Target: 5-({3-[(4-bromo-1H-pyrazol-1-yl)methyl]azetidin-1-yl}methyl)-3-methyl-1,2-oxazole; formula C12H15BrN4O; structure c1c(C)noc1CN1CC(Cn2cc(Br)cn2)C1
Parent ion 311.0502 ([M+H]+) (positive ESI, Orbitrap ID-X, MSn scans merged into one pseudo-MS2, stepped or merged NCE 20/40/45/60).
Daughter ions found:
42.034:39 68.049:54 96.044:94 125.071:15 311.050:100
